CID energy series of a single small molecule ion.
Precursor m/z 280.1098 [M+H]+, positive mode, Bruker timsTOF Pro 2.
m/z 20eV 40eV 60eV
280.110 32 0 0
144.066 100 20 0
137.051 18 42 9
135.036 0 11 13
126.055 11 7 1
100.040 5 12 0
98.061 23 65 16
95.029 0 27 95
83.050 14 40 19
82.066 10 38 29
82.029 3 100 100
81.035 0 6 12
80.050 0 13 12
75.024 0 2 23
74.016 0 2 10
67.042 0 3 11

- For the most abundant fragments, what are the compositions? 137.051 C7H6FN2+; 135.036 C7H4FN2+; 100.040 C4H6NO2+; 98.061 C5H8NO+; 95.029 C6H4F+; 83.050 C5H7O+; 82.066 C5H8N+; 67.042 C4H5N+
- Suggest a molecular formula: C13H14FN3O3
- What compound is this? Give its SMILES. OCC1CC(O)CN1c1nc(-c2ccc(F)cc2)no1
